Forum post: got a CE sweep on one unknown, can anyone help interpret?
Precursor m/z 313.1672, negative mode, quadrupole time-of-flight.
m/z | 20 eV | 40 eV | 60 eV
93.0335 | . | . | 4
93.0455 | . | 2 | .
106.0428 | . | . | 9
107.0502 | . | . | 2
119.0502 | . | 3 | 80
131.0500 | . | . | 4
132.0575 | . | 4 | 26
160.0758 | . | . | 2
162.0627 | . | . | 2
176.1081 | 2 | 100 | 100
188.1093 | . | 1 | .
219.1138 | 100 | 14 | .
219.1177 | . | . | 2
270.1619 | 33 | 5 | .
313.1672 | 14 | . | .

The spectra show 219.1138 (C12H15N2O2-) as the strongest signal at low energy, with 176.1081 (C11H14NO-) taking its place at high energy.
{"adduct": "[M-H]-", "formula": "C17H22N4O2", "smiles": "Cc1n[nH]cc1CNC(=O)N1CCC(c2ccc(O)cc2)CC1"}
